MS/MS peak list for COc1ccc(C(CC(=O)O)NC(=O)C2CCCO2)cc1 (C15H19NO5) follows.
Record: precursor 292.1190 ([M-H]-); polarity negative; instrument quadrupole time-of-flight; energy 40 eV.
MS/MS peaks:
strong (>30%): 114.0559 [C5H8NO2-] 84.0463 [C4H6NO-]
medium (5-30%): 96.0456 [C5H6NO-] 72.0098 [C2H2NO2-]
weak (<5%): 218.0836 [C12H12NO3-]
Collision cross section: 174.2
